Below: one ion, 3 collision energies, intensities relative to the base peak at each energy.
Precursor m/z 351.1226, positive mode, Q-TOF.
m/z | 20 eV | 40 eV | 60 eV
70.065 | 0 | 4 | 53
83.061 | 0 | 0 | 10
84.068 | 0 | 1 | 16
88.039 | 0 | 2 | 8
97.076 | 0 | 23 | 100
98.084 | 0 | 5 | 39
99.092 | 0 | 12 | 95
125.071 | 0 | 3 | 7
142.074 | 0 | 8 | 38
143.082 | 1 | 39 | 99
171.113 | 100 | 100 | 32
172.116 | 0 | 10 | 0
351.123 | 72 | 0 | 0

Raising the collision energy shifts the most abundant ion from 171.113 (C8H15N2O2+) to 97.076 (C5H9N2+).
1. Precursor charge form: [M+H]+
2. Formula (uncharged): C16H19ClN4O3
3. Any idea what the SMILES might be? CCOC(=O)N1CCN(Cc2nc3ccc(Cl)cc3c(=O)[nH]2)CC1
